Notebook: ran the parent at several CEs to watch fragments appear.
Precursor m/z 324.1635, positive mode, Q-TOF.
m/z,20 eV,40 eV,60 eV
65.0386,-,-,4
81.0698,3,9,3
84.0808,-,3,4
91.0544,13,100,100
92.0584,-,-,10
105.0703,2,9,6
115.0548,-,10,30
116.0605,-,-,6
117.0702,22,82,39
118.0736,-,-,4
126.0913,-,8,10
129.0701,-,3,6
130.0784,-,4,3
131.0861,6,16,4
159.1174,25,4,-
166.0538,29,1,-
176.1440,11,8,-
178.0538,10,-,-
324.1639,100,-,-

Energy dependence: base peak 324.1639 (C17H26NO3S+) at low CE -> 91.0544 (C7H7+) at high CE.
Question: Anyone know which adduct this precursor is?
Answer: [M+H]+
Question: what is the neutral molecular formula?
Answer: C17H25NO3S
Question: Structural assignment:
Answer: c1ccccc1CC1CCCCN1C(=O)CS(=O)(=O)CCC
Question: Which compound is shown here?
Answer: 1-(2-benzylpiperidin-1-yl)-2-(propane-1-sulfonyl)ethan-1-one
